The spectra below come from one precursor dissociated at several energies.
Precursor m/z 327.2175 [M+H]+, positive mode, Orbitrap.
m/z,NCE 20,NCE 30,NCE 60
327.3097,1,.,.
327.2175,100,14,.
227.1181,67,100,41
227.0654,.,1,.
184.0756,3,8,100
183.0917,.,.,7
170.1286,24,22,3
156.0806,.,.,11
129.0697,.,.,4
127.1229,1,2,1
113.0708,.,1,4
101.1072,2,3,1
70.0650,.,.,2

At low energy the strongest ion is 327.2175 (C19H27N4O+), but at high energy 184.0756 (C12H10NO+) outgrows it.
Q: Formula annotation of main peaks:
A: 227.1181 C14H15N2O+, 184.0756 C12H10NO+, 170.1286 C8H16N3O+, 156.0806 C11H10N+
Q: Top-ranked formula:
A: C19H26N4O
Q: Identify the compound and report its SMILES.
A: CN1CCN(CCNC(=O)c2cc(-c3ccccc3)cn2C)CC1
Q: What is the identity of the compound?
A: 1-METHYL-N-[2-(4-METHYLPIPERAZIN-1-YL)ETHYL]-4-PHENYL-1H-PYRROLE-2-CARBOXAMIDE
